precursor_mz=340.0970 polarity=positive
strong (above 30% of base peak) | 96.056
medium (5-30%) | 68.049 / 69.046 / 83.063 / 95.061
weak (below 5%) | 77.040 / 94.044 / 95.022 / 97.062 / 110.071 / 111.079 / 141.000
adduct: [M+H]+
neutral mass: 339.0889
candidate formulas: C16H19Cl2N3O (-2.3 ppm), C14H17N3O5S (+2.5 ppm), C19H14FNO4 (-2.8 ppm), C11H18F5NO3S (-8.9 ppm); 84 CHNOPSFCl formulas within 10 ppm
formula: C14H17N3O5S
fragments: 96.056 C4H6N3+; 95.061 C5H7N2+; 69.046 C3H5N2+
smiles: S(=O)(=O)(NC(C(=O)O)c1ccnn1C)c1ccc(OCC)cc1
name: 2-(4-ethoxybenzenesulfonamido)-2-(1-methyl-1H-pyrazol-5-yl)acetic acid
instrument: Bruker timsTOF Pro 2
collision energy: 60 eV
ccs: 181.6
